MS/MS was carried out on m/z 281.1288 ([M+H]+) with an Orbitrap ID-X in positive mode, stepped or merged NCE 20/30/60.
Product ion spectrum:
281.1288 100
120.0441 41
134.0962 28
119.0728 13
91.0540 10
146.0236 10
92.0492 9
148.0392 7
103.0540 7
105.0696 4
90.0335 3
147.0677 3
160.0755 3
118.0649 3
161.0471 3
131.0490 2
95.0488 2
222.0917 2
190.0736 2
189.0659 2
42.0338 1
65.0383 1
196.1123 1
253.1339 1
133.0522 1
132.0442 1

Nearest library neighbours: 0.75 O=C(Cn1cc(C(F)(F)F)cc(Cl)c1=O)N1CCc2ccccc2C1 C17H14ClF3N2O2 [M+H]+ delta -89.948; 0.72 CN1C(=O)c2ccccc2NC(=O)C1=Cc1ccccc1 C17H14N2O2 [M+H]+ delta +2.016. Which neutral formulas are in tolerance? C10H16N8S (-1.2 ppm), C17H16N2O2 (+1.2 ppm), C11H22Cl2N4 (-2.2 ppm), C7H14F2N8O2 (+2.7 ppm), C15H21O3P (-4.7 ppm); 13 CHNOPSFCl formulas within 5 ppm. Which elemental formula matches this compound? C17H16N2O2. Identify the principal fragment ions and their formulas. 134.0962 C9H12N+, 120.0441 C7H6NO+, 119.0728 C8H9N+. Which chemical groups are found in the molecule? lactam, benzene ring. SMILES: CN1C(=O)c2ccccc2NC(=O)C1Cc1ccccc1. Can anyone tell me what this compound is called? cyclopeptine.
